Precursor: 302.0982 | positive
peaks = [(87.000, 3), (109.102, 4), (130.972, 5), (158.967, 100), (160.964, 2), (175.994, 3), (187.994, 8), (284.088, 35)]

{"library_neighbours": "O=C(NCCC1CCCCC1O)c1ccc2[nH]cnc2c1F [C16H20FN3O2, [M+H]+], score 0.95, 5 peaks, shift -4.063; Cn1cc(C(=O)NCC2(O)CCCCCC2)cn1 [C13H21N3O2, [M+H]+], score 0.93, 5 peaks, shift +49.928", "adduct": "[M+H]+", "formula": "C14H20ClNO2S", "fragments": "284.088 C14H19ClNOS+, 187.994 C7H7ClNOS+, 158.967 C6H4ClOS+, 130.972 C5H4ClS+, 109.102 C8H13+", "smiles": "CCCC1(O)CCN(C(=O)c2scc(C)c2Cl)CC1", "instrument": "Bruker timsTOF Pro 2", "collision_energy": "stepped 20/40/60 eV", "ccs": "168.2"}
